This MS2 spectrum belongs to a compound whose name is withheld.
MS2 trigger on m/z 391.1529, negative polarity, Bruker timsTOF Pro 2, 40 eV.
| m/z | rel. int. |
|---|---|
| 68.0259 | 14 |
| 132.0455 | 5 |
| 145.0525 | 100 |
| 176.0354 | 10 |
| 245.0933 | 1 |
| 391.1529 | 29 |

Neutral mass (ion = [M-H]-): 391.1529 + 1.0073 = 392.1602 Da.
Note: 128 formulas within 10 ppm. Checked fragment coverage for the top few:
C12H22ClFN10O2 +0.5 ppm, 100%
C20H20N6O3 +1.2 ppm, 100%
C17H21FN6O4 -1.7 ppm, 100%
C18H22F2N6S +1.8 ppm, 100%
C20H28N2O2S2 +2.4 ppm, 100%
Tied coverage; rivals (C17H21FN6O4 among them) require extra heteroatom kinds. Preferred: C20H20N6O3, +1.2 ppm, RDBE 14.
Given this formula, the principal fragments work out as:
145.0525 C7H5N4-, loss of C13H14N2O3
132.0455 C8H6NO-, loss of C12H13N5O2
68.0259 C2H2N3-, loss of C18H17N3O3
Substructures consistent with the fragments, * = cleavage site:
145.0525 *c1ccc(-n2cncn2)nc1
68.0259 *n1cncn1
It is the C20H20N6O3 compound drawn as Cc1ccc(NC(=O)c2ccc(-n3cncn3)nc2)cc1C(=O)N1CCOCC1.
Remember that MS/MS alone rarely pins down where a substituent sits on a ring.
